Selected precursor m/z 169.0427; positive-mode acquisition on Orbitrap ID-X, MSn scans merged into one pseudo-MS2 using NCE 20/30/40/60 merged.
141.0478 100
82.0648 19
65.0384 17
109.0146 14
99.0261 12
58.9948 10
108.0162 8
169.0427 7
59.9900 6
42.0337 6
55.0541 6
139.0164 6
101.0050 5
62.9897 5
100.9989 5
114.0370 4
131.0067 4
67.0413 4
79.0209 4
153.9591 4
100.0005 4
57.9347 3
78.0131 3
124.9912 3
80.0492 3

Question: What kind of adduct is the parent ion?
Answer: [M+H-H2O]+
Question: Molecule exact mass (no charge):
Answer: 186.0463
Question: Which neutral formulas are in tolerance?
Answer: C6H12ClFO3 (+0.5 ppm), C5H12FO4P (+1.4 ppm), C7H10N2O2S (-1.7 ppm), C4H8F2N2O4 (+4.2 ppm), C7H7F5 (-4.3 ppm); 6 CHNOPSFCl formulas within 5 ppm
Question: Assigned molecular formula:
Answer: C7H10N2O2S
Question: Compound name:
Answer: 2-amino-5-isopropylthiazole-4-carboxylic acid
Question: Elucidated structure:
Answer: c1(N)nc(C(=O)O)c(C(C)C)s1
